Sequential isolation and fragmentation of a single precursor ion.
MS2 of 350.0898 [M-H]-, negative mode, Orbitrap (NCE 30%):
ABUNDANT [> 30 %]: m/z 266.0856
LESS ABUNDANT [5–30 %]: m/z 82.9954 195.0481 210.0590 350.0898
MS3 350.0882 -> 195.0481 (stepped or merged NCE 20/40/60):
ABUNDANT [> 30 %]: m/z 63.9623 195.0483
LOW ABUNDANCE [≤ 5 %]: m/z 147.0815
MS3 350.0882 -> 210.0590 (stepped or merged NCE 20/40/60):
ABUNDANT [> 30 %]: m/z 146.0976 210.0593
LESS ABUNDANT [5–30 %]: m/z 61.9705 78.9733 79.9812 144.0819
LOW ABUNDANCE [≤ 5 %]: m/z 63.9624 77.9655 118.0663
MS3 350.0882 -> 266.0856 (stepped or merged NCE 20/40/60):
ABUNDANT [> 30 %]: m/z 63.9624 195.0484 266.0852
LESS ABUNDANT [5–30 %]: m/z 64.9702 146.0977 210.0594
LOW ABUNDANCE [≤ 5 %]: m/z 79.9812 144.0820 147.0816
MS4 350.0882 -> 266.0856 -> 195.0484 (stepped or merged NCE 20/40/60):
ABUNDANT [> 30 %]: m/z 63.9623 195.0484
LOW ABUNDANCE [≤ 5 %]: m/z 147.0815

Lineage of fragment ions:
C17H20NO3S2- -(C7H9NOS)-> C10H11O2S-
C17H20NO3S2- -(C7H8OS)-> C10H12NO2S-
C17H20NO3S2- -(C4H4S)-> C13H16NO3S- -(C3H5NO)-> C10H11O2S-
From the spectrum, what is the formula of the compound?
C17H21NO3S2
What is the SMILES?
CC(O)(CNS(=O)(=O)c1ccc2c(c1)CCCC2)c1cccs1
